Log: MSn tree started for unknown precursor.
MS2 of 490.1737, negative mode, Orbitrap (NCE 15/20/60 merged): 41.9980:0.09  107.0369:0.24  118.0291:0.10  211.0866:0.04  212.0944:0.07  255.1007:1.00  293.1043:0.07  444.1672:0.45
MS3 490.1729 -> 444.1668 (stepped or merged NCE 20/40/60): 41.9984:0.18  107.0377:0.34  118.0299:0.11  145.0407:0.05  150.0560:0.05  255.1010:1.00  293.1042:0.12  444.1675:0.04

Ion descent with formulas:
C25H24N5O6- -(CH2O2)-> C24H22N5O4-
Precursor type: [M+HCOO]-. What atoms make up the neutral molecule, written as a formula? C24H23N5O4. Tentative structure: COc1ccc(-c2nnc(COc3ccc(NC(=O)c4n[nH]c5c4CCCC5)cc3)o2)cc1.
